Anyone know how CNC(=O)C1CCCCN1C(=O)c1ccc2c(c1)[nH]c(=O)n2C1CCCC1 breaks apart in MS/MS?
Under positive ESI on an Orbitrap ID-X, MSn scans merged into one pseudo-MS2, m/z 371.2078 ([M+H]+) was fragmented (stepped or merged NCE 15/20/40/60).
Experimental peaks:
strong (>30%): 340.1655 [C19H22N3O3+] 229.0973 [C13H13N2O2+] 161.0345 [C8H5N2O2+]
medium (5-30%): 312.1709 [C18H22N3O2+] 151.0502 [C7H7N2O2+] 133.0396 [C7H5N2O+] 105.0447 [C6H5N2+] 78.0337 [C5H4N+]
